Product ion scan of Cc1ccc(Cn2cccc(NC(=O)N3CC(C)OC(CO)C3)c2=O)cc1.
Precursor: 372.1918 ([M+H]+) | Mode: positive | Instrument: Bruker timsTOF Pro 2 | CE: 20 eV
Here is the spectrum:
105.0704 | 47 [C8H9+]; 132.1027 | 59 [C6H14NO2+]; 241.0975 | 100 [C14H13N2O2+]; 372.1919 | 3 [C20H26N3O4+]
